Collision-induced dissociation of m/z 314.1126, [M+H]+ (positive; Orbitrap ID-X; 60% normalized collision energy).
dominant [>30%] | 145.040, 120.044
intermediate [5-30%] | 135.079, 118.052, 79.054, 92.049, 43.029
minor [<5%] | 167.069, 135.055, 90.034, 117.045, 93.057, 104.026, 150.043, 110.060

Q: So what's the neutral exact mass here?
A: 313.1063
Q: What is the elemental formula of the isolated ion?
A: C16H16N3O4+
Q: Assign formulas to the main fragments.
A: 145.040 C8H5N2O+; 135.079 C7H9N3+; 118.052 C7H6N2+
Q: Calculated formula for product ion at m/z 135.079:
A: C7H9N3+
Q: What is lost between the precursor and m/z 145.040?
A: C8H11NO3
Q: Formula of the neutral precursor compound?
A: C16H15N3O4
Q: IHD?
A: 11
Q: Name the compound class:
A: Phenylpropanoids and polyketides / Depsides and depsidones
Q: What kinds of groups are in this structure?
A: carboxylic acid, ester, guanidine, benzene ring
Q: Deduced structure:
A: NC(N)=Nc1ccc(C(=O)Oc2ccc(CC(=O)O)cc2)cc1
